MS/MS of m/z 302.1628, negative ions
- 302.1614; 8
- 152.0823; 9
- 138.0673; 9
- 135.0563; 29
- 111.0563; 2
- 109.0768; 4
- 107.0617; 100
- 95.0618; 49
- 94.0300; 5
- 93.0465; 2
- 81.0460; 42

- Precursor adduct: [M-H]-
- Assigned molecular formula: C15H21N5O2
- What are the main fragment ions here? 107.0617 C6H7N2-; 95.0618 C5H7N2-; 81.0460 C4H5N2-
- Which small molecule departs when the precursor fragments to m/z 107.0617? C9H13N3O2
- Which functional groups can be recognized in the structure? amide, pyrazole
- Structure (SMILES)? Cc1cc(C)n(CC(=O)NC2CCOC2c2ccnn2C)n1
- Which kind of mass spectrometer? Bruker timsTOF Pro 2
- Energy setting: 40 eV
- Collision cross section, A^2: 173.9
